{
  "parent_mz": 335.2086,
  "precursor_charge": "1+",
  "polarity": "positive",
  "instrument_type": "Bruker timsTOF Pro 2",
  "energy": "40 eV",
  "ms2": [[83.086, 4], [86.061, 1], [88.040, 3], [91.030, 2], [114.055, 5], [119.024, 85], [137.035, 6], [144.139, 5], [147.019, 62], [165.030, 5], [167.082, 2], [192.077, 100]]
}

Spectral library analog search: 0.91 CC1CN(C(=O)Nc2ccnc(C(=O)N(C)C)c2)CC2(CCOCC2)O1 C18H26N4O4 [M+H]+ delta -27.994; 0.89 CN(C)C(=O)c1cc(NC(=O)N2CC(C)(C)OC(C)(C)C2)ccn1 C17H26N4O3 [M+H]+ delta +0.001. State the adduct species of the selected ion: [M+H]+. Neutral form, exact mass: 334.2005. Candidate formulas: C17H26N4O3 (+2.5 ppm), C17H26F4N2 (-5.6 ppm), C17H29ClF2N2 (+7.8 ppm); 20 CHNOPSFCl formulas within 10 ppm. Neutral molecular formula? C17H26N4O3. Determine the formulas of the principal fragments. 192.077 C9H10N3O2+, 147.019 C7H3N2O2+, 119.024 C6H3N2O+. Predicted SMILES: CC(C)CC1COCCN1C(=O)Nc1ccnc(C(=O)N(C)C)c1.
